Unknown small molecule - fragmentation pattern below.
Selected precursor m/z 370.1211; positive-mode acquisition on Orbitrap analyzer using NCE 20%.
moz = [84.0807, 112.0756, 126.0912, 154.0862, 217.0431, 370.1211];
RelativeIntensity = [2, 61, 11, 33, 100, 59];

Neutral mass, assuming [M+H]+: 370.1211 - 1.0073 = 369.1138 Da.
Formula: C19H19N3O3S, -2.4 ppm, RDBE 12 (one of 54 candidates at 5 ppm).
My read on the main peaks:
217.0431 C11H9N2OS+, loss of C8H11NO2
154.0862 C8H12NO2+, loss of C11H8N2OS
126.0912 C7H12NO+, loss of C12H8N2O2S
112.0756 C6H10NO+, loss of C13H10N2O2S
Assign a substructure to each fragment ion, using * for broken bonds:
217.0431 *Nc1nc(-c2cc3ccccc3o2)cs1
154.0862 *C(=O)C1CCN(C(C)=O)CC1
126.0912 *C1CCN(C(C)=O)CC1
Output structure CC(=O)N1CCC(C(=O)Nc2nc(-c3cc4ccccc4o3)cs2)CC1, formula C19H19N3O3S.
